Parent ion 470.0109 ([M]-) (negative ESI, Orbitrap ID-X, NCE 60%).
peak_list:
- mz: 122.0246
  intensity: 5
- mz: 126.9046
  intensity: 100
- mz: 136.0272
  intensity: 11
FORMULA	C19H13IN5O2+
DIAGNOSTIC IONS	126.9046 = iodide
SMILES	O=[N+]([O-])c1ccc(-[n+]2nc(-c3ccccc3)nn2-c2ccc(I)cc2)cc1
NAME	Iodonitrotetrazolium
